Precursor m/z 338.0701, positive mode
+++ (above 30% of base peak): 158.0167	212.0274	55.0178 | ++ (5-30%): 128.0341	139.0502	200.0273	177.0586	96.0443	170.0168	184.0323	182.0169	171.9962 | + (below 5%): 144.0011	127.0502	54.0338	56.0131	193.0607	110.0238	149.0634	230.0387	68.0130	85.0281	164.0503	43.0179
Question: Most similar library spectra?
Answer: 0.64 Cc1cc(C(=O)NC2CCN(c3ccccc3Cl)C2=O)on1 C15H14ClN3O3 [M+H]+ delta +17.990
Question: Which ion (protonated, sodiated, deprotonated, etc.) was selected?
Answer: [M+H]+
Question: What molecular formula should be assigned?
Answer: C15H13ClFN3O3
Question: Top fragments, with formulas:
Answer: 212.0274 C10H8ClFNO+; 158.0167 C7H6ClFN+; 55.0178 C3H3O+
Question: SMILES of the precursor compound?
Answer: Cc1cc(C(=O)N2CC(C(=O)Nc3ccc(F)c(Cl)c3)C2)no1
Question: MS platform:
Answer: Orbitrap ID-X
Question: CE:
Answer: 30% (normalized)
